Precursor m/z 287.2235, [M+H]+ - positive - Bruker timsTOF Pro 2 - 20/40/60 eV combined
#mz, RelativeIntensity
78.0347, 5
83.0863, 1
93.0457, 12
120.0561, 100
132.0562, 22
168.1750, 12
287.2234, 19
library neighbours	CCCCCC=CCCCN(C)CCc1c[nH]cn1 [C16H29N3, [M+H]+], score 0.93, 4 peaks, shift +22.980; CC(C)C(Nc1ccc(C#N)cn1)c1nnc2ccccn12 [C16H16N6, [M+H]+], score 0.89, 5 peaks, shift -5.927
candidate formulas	C17H26N4 (+1.7 ppm), C7H24F2N10 (+3.1 ppm), C16H31ClN2 (-4.7 ppm), C16H30O4 (+6.3 ppm); 5 CHNOPSFCl formulas within 10 ppm
formula	C17H26N4
groups	secondary amine, pyridine
smiles	CC(C)(C)C1CCC(NCc2nnc3ccccn23)CC1
